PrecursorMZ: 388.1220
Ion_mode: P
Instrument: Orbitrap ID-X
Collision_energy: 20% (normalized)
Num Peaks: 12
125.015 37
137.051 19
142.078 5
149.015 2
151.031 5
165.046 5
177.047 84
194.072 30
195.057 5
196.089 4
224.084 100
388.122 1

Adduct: [M+H]+
Candidate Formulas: C20H19ClFN3O2 (-0.7 ppm), C14H27Cl2N3O3S (-0.8 ppm), C13H18F5N5OS (-1.3 ppm); 65 CHNOPSFCl formulas within 5 ppm
Formula: C20H19ClFN3O2
Precursor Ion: C20H20ClFN3O2+
Fragments: 224.084 C12H15ClNO+; 177.047 C11H10Cl+; 125.015 C7H6Cl+
Rdbe: 12
Smiles: Fc1ccc(-c2noc(CNC3(Cc4ccc(Cl)cc4)CCOC3)n2)cc1
